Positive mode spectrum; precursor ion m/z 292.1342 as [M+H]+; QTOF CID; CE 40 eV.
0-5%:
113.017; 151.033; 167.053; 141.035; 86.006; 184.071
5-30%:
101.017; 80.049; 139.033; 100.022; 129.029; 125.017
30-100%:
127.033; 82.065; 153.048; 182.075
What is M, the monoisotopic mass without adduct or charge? 291.1266
State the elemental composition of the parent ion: C12H18N7S+
Annotate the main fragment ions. 153.048 C7H9N2S+, 127.033 C5H7N2S+, 82.065 C5H8N+
The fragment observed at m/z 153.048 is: C7H9N2S+
Single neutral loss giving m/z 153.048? C5H9N5
Assigned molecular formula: C12H17N7S
Degrees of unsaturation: 8
Functional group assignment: tertiary amine; aniline nitrogen; piperazine; thiazole
SMILES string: c1csc(N2CCN(Cc3nnnn3C3CC3)CC2)n1
